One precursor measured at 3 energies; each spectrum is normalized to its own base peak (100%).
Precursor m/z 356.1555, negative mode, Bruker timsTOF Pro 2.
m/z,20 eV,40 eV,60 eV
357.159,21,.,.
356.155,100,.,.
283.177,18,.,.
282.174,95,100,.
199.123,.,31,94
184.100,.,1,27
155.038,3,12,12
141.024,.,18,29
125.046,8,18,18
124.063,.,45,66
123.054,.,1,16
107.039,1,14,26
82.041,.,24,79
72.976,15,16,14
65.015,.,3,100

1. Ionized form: [M-H]-
2. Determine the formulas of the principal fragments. 155.038 C5H7N4S-, 141.024 C4H5N4S-, 72.976 C2HOS-
3. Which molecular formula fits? C18H23N5OS
4. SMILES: CC(NC(=O)CSc1nc(N)cc(N)n1)c1ccc2c(c1)CCCC2
